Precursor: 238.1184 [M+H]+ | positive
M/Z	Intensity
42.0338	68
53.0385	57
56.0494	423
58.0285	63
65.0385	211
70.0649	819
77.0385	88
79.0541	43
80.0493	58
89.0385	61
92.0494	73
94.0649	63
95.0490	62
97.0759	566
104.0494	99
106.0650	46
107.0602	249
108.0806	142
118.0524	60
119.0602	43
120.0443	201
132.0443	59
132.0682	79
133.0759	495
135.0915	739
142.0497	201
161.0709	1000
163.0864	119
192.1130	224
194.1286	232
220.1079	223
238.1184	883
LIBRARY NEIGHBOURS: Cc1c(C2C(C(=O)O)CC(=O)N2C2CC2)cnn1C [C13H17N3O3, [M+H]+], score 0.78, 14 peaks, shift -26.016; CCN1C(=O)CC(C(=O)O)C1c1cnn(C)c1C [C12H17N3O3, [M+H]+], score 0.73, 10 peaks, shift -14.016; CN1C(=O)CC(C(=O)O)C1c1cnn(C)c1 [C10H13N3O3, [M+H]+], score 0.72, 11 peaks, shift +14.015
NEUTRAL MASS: 237.1113
CANDIDATE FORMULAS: C9H17F2N3S (0.0 ppm), C11H15N3O3 (-0.9 ppm), C6H16ClN7O (+2.7 ppm)
FORMULA: C11H15N3O3
FRAGMENTS: 161.0709 C9H9N2O+, 135.0915 C8H11N2+, 70.0649 C4H8N+
DIAGNOSTIC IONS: 70.0649 = pyrrolinium (proline/pyrrolidine immonium)
SMILES: C1C(=O)N(C)C(c2cnn(C)c2C)C1C(=O)O
NAME: 2-(1,5-dimethyl-1H-pyrazol-4-yl)-1-methyl-5-oxopyrrolidine-3-carboxylic acid
INSTRUMENT: Orbitrap ID-X, MSn scans merged into one pseudo-MS2
COLLISION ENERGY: merged NCE 20/30/40/60
